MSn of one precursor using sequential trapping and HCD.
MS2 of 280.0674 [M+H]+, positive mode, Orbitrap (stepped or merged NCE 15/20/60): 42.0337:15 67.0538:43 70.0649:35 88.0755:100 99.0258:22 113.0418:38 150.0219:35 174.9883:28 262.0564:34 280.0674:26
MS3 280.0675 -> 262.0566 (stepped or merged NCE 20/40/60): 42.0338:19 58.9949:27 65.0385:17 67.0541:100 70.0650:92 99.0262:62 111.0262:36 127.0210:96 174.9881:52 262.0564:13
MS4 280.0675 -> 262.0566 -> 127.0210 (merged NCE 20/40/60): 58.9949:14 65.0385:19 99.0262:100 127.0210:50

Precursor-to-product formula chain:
C10H18NO4S2+ -(H2O)-> C10H16NO3S2+
{"formula": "C10H17NO4S2", "smiles": "N(CCO)(CCO)S(=O)(=O)c1cc(C)c(C)s1"}
